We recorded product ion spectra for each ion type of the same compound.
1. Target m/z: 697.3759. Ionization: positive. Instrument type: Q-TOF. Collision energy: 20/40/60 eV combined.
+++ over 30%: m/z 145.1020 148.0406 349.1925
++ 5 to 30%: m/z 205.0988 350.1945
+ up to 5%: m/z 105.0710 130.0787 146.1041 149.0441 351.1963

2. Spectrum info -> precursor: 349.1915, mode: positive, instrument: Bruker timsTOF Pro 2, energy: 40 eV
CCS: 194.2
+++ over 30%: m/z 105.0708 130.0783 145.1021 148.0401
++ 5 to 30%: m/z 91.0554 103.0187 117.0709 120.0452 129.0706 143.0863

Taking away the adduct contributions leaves 348.1843 from 697.3759 as [2M+H]+; 348.1842 from 349.1915 as [M+H]+.
FORMULA	C22H24N2O2
FRAGMENTS	from the [M+H]+ precursor, 148.0401 C8H6NO2+; 145.1021 C11H13+; 130.0783 C10H10+; 105.0708 C8H9+; 103.0187 C7H3O+
SMILES	Cc1ccccc1C1CC(N(C(=O)c2ccc(C(N)=O)cc2)C2CC2)C1
